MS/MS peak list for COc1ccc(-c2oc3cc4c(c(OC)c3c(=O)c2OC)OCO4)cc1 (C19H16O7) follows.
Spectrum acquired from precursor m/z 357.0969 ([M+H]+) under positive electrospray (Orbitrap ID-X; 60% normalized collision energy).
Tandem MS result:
TALL [over 30%]:
341.0658; 323.0553; 313.0710; 299.0554; 296.0685; 281.0448; 271.0604; 268.0730; 267.0652; 253.0495; 237.0548; 227.0704; 225.0548; 145.0647; 135.0439
MEDIUM [5 to 30%]:
120.0204
